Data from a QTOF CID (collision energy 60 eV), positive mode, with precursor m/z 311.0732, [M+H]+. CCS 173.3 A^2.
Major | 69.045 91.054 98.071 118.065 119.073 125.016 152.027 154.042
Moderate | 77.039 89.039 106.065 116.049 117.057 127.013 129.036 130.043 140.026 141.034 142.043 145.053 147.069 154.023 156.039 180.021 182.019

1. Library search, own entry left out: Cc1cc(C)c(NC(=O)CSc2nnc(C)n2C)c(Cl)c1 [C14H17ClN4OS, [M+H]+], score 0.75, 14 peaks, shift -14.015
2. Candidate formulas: C13H15ClN4OS (+1.3 ppm), C18H14O3S (-1.4 ppm), C12H13F3O6 (-1.6 ppm), C11H17ClFN2O3P (+3.2 ppm), C11H14N6OS2 (-3.6 ppm); 71 CHNOPSFCl formulas within 10 ppm
3. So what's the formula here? C13H15ClN4OS
4. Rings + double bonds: 8
5. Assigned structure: c1(NC(=O)CSc2nnc(C)n2C)ccc(C)cc1Cl
